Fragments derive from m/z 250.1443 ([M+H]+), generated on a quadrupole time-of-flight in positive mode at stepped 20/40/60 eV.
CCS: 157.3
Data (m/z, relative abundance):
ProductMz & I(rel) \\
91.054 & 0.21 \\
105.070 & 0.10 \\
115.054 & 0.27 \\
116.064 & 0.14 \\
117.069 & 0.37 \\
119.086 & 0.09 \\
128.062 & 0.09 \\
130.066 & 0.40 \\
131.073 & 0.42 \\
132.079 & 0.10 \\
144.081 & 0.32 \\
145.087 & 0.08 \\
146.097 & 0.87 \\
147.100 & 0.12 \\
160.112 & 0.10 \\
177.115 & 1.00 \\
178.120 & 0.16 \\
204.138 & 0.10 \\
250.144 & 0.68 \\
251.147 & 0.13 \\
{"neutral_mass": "249.1365", "precursor_ion": "C14H20NO3+", "fragments": "177.115 C11H15NO+; 146.097 C10H12N+; 144.081 C10H10N+; 131.073 C9H9N+; 130.066 C9H8N+; 117.069 C9H9+; 115.054 C9H7+; 91.054 C7H7+", "diagnostic_ions": "91.054 = benzyl/tropylium", "formula": "C14H19NO3", "rdbe": "6", "groups": "carboxylic acid; tertiary amine; benzene ring; morpholine", "smiles": "Cc1ccccc1C1CN(C(C)C(=O)O)CCO1"}
